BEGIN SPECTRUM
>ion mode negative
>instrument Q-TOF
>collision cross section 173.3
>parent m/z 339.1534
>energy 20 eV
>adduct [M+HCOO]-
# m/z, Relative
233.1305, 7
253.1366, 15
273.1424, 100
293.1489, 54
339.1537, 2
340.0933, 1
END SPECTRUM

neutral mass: 294.1555
precursor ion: C14H22F3N2O4-
fragments: 293.1489 C13H20F3N2O2-, 273.1424 C13H19F2N2O2-
neutral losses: CH2O2 (formic acid from the adduct) to 293.1489
formula: C13H21F3N2O2
rdbe: 3
groups: amide, alcohol, tertiary amine, pyrrolidine, trifluoromethyl
smiles: O=C(CCC(F)(F)F)NC1CCCC1N1CCC(O)C1
